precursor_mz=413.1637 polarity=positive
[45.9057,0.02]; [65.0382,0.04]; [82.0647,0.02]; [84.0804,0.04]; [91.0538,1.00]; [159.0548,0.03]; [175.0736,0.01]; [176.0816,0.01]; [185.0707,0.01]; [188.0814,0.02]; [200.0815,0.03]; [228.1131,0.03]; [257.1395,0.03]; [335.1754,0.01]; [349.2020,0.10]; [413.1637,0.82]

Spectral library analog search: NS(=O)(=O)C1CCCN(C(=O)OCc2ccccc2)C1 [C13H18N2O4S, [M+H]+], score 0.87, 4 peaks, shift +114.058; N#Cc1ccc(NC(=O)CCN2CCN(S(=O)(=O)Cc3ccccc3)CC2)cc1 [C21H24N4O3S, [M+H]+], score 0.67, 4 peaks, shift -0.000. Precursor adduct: [M+H]+. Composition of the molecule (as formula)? C21H24N4O3S. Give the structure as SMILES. CN(C1CCN(c2nc3ccccc3c(=O)n2C)C1)S(=O)(=O)Cc1ccccc1. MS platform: Orbitrap ID-X. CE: merged NCE 15/20/30/60.
